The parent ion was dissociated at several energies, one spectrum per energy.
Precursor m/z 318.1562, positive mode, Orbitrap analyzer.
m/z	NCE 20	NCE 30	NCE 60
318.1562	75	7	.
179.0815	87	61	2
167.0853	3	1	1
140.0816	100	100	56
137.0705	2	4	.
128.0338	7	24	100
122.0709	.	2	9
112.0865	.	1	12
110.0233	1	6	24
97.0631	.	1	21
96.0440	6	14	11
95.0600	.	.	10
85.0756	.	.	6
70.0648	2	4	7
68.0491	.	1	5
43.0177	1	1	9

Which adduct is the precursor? [M+H]+
Major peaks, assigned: 179.0815 C9H11N2O2+; 140.0816 C6H10N3O+; 112.0865 C5H10N3+; 110.0233 C5H4NO2+; 97.0631 C4H7N3+; 96.0440 C5H6NO+
Which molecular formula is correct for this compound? C15H19N5O3
Proposed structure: Cc1cc(C(=O)N2CCC(Oc3cncc(N(C)C)n3)C2)no1
